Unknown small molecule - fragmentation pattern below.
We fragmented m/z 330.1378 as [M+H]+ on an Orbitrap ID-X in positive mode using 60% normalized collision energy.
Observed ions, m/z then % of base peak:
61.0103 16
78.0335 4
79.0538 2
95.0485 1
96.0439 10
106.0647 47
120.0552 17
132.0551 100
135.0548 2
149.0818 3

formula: C16H19N5OS
smiles: c1cccn1C(CCSC)C(=O)NCc1nnc2ccccn12
